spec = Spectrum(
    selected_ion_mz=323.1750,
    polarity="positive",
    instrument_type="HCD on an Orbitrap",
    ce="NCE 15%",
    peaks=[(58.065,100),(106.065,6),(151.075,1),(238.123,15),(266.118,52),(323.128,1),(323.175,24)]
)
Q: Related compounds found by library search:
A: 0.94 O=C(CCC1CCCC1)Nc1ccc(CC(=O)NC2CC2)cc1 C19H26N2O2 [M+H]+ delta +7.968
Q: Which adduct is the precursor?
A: [M+H]+
Q: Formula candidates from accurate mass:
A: C17H26ClF3 (+0.7 ppm), C20H22N2O2 (-1.3 ppm), C15H25F3N2S (-4.1 ppm); 15 CHNOPSFCl formulas within 5 ppm
Q: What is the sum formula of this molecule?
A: C20H22N2O2
Q: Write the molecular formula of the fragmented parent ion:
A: C20H23N2O2+
Q: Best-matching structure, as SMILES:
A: O=C(CCc1ccccc1)Nc1ccc(CC(=O)NC2CC2)cc1
